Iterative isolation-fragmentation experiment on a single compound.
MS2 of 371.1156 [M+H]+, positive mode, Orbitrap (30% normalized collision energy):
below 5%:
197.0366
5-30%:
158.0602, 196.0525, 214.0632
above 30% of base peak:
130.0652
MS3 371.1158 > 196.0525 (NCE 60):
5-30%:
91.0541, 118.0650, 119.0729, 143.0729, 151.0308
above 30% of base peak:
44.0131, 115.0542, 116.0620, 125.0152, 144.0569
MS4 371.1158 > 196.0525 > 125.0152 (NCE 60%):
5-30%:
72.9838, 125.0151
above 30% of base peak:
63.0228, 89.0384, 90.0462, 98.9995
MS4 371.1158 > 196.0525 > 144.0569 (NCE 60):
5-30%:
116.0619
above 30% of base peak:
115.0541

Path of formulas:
C20H20ClN2O3+ -(C10H9NO2)-> C10H11ClNO+ -(C3H5NO)-> C7H6Cl+
Top-ranked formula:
C20H19ClN2O3
Structure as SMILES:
c1(Cl)ccc(C(CNC(=O)Cc2c[nH]c3ccccc23)CC(=O)O)cc1
